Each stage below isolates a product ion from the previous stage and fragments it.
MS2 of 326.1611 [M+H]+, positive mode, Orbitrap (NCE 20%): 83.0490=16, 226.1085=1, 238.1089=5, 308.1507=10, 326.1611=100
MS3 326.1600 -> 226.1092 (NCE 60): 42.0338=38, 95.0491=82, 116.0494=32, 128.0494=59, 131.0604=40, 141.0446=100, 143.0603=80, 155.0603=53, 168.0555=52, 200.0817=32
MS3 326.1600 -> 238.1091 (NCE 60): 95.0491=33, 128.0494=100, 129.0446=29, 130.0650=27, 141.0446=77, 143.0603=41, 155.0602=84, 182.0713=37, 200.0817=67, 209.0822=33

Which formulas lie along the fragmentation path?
C17H20N5O2+ -(C5H8O2)-> C12H12N5+
C17H20N5O2+ -(C4H8O2)-> C13H12N5+
FORMULA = C17H19N5O2
SMILES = Cc1nc(NCC2(O)CCOC2)c2cnn(-c3ccccc3)c2n1
